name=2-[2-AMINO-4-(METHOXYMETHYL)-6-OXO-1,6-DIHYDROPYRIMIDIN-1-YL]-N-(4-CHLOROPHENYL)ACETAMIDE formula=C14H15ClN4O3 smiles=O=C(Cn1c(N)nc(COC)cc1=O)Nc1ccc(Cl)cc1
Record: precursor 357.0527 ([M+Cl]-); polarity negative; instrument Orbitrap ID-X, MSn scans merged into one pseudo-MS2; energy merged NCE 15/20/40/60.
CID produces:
BEGIN PEAKS
41.998:11
91.030:4
105.033:3
118.041:13
122.036:4
163.039:15
164.047:9
166.062:10
178.026:9
179.034:4
194.057:100
321.077:7
END PEAKS
